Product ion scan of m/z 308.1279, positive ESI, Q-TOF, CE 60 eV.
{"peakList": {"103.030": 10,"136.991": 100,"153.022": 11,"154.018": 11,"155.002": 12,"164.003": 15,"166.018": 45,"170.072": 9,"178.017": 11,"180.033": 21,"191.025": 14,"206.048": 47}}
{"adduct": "[M+H]+", "formula": "C14H18ClN5O", "fragments": "206.048 C10H9ClN3+; 180.033 C8H7ClN3+; 178.017 C8H5ClN3+; 166.018 C7H5ClN3+; 164.003 C7H3ClN3+; 154.018 C6H5ClN3+; 153.022 C7H6ClN2+; 136.991 C6H2ClN2+", "name": "2-[4-(3-chloro-5-cyanopyridin-2-yl)-1,4-diazepan-1-yl]-N-methylacetamide", "smiles": "CNC(=O)CN1CCCN(c2ncc(C#N)cc2Cl)CC1"}
